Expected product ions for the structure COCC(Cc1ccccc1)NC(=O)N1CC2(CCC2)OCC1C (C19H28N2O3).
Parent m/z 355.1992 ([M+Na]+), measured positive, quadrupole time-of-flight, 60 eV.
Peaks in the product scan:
+++ (above 30% of base peak)	133.067 [C9H9O+]; 161.094 [C9H14NaO+]; 183.071
Collision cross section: 187.8
